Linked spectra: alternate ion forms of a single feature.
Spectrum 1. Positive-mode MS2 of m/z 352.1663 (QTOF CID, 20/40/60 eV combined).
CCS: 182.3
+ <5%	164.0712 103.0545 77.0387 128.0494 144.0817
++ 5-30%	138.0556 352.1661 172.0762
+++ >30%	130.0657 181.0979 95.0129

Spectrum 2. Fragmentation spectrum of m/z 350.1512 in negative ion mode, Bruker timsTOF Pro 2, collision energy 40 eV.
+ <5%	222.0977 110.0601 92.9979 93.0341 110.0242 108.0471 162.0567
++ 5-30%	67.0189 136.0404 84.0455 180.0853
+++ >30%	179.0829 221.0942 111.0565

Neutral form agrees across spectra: 351.1590 from 352.1663 as [M+H]+; 351.1585 from 350.1512 as [M-H]-.
- Neutral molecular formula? C20H21N3O3
- Can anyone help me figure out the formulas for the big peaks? from the [M+H]+ precursor, 181.0979 C9H13N2O2+, 172.0762 C11H10NO+, 138.0556 C7H8NO2+, 130.0657 C9H8N+, 95.0129 C5H3O2+
- Propose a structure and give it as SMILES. O=C(CCc1c[nH]c2ccccc12)N1CCN(C(=O)c2ccco2)CC1
- Title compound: 1-[4-(furan-2-carbonyl)piperazin-1-yl]-3-(1H-indol-3-yl)propan-1-one
